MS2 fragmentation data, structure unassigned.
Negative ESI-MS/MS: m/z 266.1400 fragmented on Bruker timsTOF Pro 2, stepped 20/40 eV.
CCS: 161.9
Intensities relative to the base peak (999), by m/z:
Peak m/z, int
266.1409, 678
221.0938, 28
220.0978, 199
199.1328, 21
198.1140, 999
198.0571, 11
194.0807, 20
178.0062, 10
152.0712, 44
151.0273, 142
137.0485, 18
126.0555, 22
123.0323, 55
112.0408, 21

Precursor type [M-H]-; M(neutral) = 266.1400 + 1.0073 = 267.1473 Da.
A 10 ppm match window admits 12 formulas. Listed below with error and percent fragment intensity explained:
C14H21NO4 +0.8 ppm, 97%
C8H22N5O3P +4.7 ppm, 96%
C7H18FN7O3 +6.6 ppm, 99%
Candidate C14H21NO4 preferred (+0.8 ppm, RDBE 5); candidates such as C7H18FN7O3 achieve the same coverage only with more heteroatom kinds.
So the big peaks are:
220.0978 C12H14NO3-, loss of ethanol (C2H6O)
198.1140 C10H16NO3-, loss of C4H4O
152.0712 C8H10NO2-, loss of C6H10O2
151.0273 C7H5NO3-, loss of C7H15O
123.0323 C6H5NO2-, loss of C8H15O2
Cleaved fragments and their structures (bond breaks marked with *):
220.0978 *C1CC(O)(CNC(=O)c2ccco2)C1(C)C
198.1140 *C(=O)NCC1(O)CC(OCC)C1(C)C
152.0712 *C(=O)NCC1(O)CC(*)C1(C)C
151.0273 *C(*)(O)CNC(=O)c1ccco1
These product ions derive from CCOC1CC(O)(CNC(=O)c2ccco2)C1(C)C, molecular formula C14H21NO4.
